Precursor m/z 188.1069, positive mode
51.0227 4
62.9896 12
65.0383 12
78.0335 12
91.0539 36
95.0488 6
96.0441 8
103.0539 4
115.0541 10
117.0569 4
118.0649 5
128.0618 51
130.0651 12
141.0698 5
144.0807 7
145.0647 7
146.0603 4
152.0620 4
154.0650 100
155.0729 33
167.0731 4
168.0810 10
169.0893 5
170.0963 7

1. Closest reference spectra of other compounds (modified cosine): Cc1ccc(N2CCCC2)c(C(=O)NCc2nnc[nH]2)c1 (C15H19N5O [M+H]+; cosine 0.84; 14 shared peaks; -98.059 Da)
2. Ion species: [M+H-H2O]+
3. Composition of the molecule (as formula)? C12H15NO2
4. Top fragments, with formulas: 170.0963 C12H12N+, 155.0729 C11H9N+, 154.0650 C11H8N+, 145.0647 C10H9O+, 130.0651 C9H8N+, 128.0618 C10H8+, 115.0541 C9H7+, 91.0539 C7H7+
5. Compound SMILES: Cc1ccc(N2CCCC2)c(C(=O)O)c1
6. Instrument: Orbitrap ID-X
7. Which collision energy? NCE 60
